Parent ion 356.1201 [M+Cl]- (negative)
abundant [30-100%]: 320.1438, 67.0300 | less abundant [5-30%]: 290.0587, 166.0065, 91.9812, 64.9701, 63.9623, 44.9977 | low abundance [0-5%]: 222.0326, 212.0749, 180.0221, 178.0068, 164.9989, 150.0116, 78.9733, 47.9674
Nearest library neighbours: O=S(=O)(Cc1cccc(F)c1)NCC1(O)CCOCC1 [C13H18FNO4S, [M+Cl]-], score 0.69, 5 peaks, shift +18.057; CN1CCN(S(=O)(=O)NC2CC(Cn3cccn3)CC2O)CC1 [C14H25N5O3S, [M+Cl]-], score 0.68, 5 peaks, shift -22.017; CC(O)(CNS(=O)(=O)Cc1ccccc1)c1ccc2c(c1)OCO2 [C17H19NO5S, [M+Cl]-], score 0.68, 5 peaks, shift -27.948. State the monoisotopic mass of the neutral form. 321.1511. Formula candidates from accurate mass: C15H25ClFNO3 (0.0 ppm), C16H23N3O2S (-1.2 ppm), C9H20FN9OS (+3.6 ppm); 16 CHNOPSFCl formulas within 5 ppm. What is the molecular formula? C16H23N3O2S. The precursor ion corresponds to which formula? C16H23ClN3O2S-. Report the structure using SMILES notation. Cc1cc(C)c(C)c(S(=O)(=O)NCCCn2ccnc2)c1C. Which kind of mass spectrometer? Orbitrap ID-X, MSn scans merged into one pseudo-MS2. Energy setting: NCE 15/20/40/60 merged.
